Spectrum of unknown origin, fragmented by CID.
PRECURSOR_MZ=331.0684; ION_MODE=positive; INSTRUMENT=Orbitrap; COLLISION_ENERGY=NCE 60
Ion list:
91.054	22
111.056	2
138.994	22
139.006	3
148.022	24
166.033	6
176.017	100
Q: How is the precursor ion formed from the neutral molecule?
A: [M+H]+
Q: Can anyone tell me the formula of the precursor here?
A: C15H15N4OS2+
Q: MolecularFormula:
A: C15H14N4OS2
Q: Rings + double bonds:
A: 11
Q: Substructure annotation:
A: amide, thioether, benzene ring, pyrazole, thiazole
Q: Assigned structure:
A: Cc1nc2ccc(C(=O)Nc3c4c(nn3C)CSC4)cc2s1
